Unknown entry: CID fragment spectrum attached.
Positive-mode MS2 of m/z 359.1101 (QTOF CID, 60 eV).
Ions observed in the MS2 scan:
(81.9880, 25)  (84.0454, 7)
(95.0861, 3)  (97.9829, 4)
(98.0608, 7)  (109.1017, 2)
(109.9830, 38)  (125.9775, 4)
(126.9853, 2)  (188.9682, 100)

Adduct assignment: [M+H]+
Formula: C15H22N2O4S2
Molecular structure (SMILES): CC(C)(C)C1NC(=O)CCC1NC(=O)c1cc(S(C)(=O)=O)cs1
Assigned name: N-[(2S,3R)-2-tert-butyl-6-oxopiperidin-3-yl]-4-methanesulfonylthiophene-2-carboxamide
